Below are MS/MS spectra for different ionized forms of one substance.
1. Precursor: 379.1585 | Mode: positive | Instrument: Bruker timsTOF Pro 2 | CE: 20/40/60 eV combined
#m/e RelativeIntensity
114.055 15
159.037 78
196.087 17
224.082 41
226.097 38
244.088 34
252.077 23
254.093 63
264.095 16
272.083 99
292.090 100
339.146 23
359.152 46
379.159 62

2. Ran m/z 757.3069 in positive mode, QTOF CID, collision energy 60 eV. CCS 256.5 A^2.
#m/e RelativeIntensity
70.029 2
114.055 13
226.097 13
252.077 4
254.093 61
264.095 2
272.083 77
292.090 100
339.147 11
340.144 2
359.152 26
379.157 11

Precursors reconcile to 378.1512 from 379.1585 as [M+H]+, 378.1498 from 757.3069 as [2M+H]+.
Question: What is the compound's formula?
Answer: C18H20F2N4O3
Question: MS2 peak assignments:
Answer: from the [2M+H]+ precursor, 359.152 C18H20FN4O3+, 292.090 C14H12F2N3O2+, 272.083 C14H11FN3O2+, 254.093 C14H12N3O2+, 114.055 C5H8NO2+
Question: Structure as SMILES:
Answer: Cc1ccc(NC(=O)c2cn(C)nc2C(F)F)cc1C(=O)N1CCOCC1
Question: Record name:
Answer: 3-(difluoromethyl)-1-methyl-N-[4-methyl-3-(morpholine-4-carbonyl)phenyl]-1H-pyrazole-4-carboxamide
